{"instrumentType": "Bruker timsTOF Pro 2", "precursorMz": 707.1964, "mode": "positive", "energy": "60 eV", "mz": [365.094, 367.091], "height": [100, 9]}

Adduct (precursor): [2M+Na]+
So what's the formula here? C18H18N2O3S
